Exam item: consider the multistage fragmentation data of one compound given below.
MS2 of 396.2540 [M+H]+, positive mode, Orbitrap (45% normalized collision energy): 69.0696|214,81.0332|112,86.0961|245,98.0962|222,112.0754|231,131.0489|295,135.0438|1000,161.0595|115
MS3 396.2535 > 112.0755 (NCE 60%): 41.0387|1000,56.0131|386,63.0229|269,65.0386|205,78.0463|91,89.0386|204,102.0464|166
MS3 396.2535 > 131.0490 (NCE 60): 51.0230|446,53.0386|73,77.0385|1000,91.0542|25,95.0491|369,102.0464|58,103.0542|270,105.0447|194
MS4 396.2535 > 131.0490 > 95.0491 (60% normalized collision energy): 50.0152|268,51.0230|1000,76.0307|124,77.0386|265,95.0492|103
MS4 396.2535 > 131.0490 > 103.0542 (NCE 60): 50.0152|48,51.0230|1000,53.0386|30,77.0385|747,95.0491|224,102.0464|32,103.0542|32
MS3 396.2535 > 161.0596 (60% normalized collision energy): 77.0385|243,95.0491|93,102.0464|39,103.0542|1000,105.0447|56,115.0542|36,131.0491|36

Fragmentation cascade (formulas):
C25H34NO3+ -(C19H24O2)-> C6H10NO+
C25H34NO3+ -(C16H27NO2)-> C9H7O+ -(C3)-> C6H7O+
C25H34NO3+ -(C16H27NO2)-> C9H7O+ -(CO)-> C8H7+
C25H34NO3+ -(C15H25NO)-> C10H9O2+
- Which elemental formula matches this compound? C25H33NO3
- Classification: Organoheterocyclic compounds > Benzodioxoles
- Can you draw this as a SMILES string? O=C(C=CC=CCCCCCCC=Cc1ccc2c(c1)OCO2)N1CCCCC1
- Can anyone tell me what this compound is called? Piperchabamide c
